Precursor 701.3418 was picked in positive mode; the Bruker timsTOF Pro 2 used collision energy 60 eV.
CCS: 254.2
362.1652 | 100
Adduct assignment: [2M+Na]+
Which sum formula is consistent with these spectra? C17H23F2N3O2
